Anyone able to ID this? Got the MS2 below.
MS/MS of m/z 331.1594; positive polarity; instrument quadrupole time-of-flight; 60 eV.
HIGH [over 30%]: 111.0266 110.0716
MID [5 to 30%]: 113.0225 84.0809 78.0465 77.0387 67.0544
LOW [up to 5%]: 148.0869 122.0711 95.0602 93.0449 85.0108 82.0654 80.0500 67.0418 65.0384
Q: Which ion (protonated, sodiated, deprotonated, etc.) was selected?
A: [M+H]+
Q: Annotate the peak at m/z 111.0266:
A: C6H7S+
Q: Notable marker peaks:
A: 84.0809 = tetrahydropyridinium (piperidine type)
Q: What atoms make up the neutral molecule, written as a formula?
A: C17H22N4OS
Q: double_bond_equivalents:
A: 9
Q: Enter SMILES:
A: C(=O)(Cc1ccc(C)s1)N1CCC(Nc2ccc(C)nn2)CC1
Q: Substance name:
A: 1-{4-[(6-methylpyridazin-3-yl)amino]piperidin-1-yl}-2-(5-methylthiophen-2-yl)ethan-1-one
